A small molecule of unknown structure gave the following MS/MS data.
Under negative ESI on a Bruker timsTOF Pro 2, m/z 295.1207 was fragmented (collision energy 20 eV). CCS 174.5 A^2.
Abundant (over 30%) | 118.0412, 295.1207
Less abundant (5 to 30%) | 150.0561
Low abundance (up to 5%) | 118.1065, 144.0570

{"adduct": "[M-H]-", "neutral_mass": "296.1273", "precursor_ion": "C16H15N4O2-", "fragments": "150.0561 C8H8NO2-; 118.0412 C6H4N3-", "formula": "C16H16N4O2", "rdbe": "11", "groups": "amide, methoxy, nitrile, benzene ring, pyridine", "name": "N-{2-[(6-cyanopyridin-3-yl)amino]ethyl}-3-methoxybenzamide", "smiles": "COc1cccc(C(=O)NCCNc2ccc(C#N)nc2)c1"}
